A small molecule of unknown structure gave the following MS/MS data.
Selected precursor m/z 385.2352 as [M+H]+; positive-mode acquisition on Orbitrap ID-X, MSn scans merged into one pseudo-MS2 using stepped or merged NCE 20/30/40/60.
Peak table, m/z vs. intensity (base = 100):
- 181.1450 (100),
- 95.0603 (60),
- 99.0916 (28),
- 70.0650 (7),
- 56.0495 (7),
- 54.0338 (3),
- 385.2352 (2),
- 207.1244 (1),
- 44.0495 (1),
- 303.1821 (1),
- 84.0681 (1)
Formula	C20H28N6O2
Rdbe	10
Groups	amide, tertiary amine, urea, benzene ring, piperazine, imidazole
Smiles	CC(C)C(=O)Nc1ccc(NC(=O)N2CCN(Cc3nccn3C)CC2)cc1
